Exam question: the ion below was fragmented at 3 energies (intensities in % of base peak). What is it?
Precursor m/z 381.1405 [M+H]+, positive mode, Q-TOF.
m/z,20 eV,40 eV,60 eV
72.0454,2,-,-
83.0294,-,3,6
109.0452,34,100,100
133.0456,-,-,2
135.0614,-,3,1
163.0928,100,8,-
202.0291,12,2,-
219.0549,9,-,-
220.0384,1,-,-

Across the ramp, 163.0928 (C11H12F+) is the base peak at the low end and 109.0452 (C7H6F+) at the high end.
Question: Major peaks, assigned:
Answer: 163.0928 C11H12F+, 109.0452 C7H6F+
Question: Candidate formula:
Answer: C17H21FN4O3S
Question: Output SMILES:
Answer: NS(=O)(=O)c1cnn(CCC(=O)NC(c2ccc(F)cc2)C2CCC2)c1
